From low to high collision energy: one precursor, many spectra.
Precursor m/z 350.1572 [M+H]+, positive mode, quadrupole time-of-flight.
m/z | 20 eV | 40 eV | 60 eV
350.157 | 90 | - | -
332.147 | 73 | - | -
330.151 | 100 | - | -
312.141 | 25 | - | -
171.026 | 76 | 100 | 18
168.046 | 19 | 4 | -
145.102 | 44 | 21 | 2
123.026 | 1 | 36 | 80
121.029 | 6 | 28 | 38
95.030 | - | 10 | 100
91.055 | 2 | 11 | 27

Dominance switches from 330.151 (C19H21FNO3+) to 95.030 (C6H4F+) across the collision energy range.
{"fragments": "332.147 C19H20F2NO2+; 330.151 C19H21FNO3+; 171.026 C8H5F2O2+; 95.030 C6H4F+; 91.055 C7H7+", "formula": "C19H21F2NO3", "smiles": "CC(CO)(CNC(=O)c1ccccc1OC(F)F)Cc1ccccc1"}
